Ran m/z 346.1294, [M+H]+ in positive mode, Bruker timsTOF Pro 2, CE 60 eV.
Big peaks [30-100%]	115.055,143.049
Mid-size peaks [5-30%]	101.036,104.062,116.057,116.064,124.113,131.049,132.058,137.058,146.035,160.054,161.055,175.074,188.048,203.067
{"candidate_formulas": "C9H21F2N7OS2 (+1.2 ppm), C18H19NO6 (+2.6 ppm), C9H24N5O5PS (-4.2 ppm), C11H24FN3O4S2 (+8.4 ppm); 64 CHNOPSFCl formulas within 10 ppm", "formula": "C18H19NO6", "smiles": "COc1ccccc1OCc1ccc(C(=O)N2CCCC2C(=O)O)o1"}
